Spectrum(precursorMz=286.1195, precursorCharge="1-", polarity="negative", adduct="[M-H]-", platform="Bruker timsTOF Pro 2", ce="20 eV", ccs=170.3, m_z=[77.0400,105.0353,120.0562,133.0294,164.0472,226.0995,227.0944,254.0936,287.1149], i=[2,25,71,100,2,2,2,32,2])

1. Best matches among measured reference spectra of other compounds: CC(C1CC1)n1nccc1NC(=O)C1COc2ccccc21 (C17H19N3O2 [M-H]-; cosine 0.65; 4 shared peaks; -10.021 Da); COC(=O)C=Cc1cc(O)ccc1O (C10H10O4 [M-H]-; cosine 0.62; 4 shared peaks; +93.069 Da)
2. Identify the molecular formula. C15H17N3O3
3. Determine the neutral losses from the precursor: CH4O (methanol) to 254.0936
4. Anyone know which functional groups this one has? amide; phenol; methoxy; benzene ring; pyrazole
5. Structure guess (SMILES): COC(C(=O)N1CCc2[nH]ncc2C1)c1ccc(O)cc1
